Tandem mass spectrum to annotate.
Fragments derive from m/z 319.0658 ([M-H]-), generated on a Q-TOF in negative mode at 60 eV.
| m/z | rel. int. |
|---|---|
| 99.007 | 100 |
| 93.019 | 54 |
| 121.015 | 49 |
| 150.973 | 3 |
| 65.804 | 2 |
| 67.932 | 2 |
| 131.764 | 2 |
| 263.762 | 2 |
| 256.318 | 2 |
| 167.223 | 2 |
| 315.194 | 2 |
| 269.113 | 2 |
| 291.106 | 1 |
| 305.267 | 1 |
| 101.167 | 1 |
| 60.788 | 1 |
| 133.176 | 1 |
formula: C11H11F3N4O4
smiles: NC(=O)C(NC(=O)c1ccc(OCC(F)(F)F)nc1)C(N)=O
